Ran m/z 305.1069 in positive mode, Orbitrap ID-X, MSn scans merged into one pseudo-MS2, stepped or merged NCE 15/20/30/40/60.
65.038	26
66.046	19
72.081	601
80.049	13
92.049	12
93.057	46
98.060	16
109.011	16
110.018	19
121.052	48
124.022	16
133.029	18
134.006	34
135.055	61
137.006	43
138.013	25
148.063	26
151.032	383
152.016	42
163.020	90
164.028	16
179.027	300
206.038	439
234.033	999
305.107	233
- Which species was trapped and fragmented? [M+H]+
- Possible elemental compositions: C14H16N4O2S (+0.7 ppm), C10H21FO7S (+1.4 ppm), C11H23ClFO4P (-3.4 ppm), C9H11F3N8O (-3.8 ppm); 25 CHNOPSFCl formulas within 5 ppm
- Molecular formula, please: C14H16N4O2S
- Label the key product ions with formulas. 234.033 C10H8N3O2S+, 206.038 C9H8N3OS+, 121.052 C7H7NO+, 93.057 C6H7N+, 72.081 C4H10N+
- Identify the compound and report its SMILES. Cc1ccc(C(c2sc3ncnn3c2O)N2CCCC2)o1
